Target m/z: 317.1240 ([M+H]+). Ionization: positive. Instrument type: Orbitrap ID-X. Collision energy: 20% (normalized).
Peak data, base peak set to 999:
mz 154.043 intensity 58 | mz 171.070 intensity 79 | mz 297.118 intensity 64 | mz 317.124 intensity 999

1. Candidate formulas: C13H18F2N4OS (-0.7 ppm), C9H17N8O3P (+1.9 ppm), C8H22ClN6O3P (-3.9 ppm), C14H19F2N2O2P (+4.8 ppm), C12H17FN4O5 (-5.0 ppm); 26 CHNOPSFCl formulas within 5 ppm
2. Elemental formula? C13H18F2N4OS
3. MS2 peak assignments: 297.118 C13H18FN4OS+, 171.070 C6H11N4S+, 154.043 C6H8N3S+
4. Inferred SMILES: Cc1nnc(N2CC(NC(=O)C3CCC(F)(F)CC3)C2)s1
